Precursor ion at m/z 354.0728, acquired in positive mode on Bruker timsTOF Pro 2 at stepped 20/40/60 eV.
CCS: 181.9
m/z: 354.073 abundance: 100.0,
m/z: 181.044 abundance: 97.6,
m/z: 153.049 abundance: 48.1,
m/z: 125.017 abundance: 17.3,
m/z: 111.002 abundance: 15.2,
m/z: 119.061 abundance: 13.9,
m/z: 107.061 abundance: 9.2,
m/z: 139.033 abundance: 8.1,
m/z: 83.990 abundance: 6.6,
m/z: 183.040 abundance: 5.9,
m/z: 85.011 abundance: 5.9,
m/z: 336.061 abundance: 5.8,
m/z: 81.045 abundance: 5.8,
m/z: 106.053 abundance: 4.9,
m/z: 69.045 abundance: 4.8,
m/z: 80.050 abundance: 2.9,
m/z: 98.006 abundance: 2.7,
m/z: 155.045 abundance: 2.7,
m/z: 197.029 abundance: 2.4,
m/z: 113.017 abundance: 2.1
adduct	[M+H]+
formula	C15H13F2N3O3S
precursor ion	C15H14F2N3O3S+
fragments	139.033 C6H7N2S+; 125.017 C5H5N2S+; 111.002 C4H3N2S+; 107.061 C6H7N2+; 83.990 C3H2NS+
smiles	O=C(CSc1nccn1C1CC1)Nc1ccc2c(c1)OC(F)(F)O2
